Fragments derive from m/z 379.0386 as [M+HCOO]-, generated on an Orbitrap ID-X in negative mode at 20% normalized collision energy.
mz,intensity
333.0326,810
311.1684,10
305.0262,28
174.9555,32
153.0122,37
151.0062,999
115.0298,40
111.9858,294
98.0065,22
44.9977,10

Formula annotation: C13H11ClN6OS
2D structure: n1ncn(-c2ccc(C(=O)NCc3cnc(C)s3)c(Cl)c2)n1
